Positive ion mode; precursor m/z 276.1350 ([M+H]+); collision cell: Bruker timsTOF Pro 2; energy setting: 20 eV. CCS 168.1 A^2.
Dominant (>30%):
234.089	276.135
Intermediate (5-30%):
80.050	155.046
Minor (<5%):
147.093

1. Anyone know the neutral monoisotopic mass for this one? 275.1270
2. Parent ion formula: C14H18N3O3+
3. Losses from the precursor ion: C3H6 (propene) to 234.089
4. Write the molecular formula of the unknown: C14H17N3O3
5. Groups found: ester; urea; pyridine
6. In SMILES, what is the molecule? CC1=C(C(=O)OC(C)C)C(c2cccnc2)NC(=O)N1
